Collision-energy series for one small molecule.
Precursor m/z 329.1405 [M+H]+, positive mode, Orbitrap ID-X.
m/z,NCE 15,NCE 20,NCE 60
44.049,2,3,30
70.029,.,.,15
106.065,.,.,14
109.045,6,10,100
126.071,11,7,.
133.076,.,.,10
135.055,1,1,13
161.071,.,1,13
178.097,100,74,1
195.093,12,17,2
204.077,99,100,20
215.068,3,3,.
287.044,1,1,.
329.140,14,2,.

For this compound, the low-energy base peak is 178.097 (C9H12N3O+) and the high-energy base peak is 109.045 (C7H6F+).
FRAGMENTS	204.077 C10H10N3O2+, 195.093 C10H12FN2O+, 178.097 C9H12N3O+, 161.071 C9H9N2O+, 135.055 C7H7N2O+, 133.076 C8H9N2+, 126.071 C7H9FN+, 109.045 C7H6F+
FORMULA	C17H17FN4O2
SMILES	c1cc(CNC(=O)NCCn2cc(-c3ccco3)cn2)ccc1F
